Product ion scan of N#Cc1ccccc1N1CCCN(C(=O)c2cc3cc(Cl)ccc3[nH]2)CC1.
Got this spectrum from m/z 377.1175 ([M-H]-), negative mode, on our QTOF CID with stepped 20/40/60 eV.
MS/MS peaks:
strong (>30%): 377.1179 [C21H18ClN4O-] 150.0115 [C8H5ClN-]
medium (5-30%): 143.0619 [C9H7N2-] 200.0832 [C11H10N3O-] 117.0465 [C7H5N2-]
weak (<5%): 219.0316 176.0269
Collision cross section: 190.4
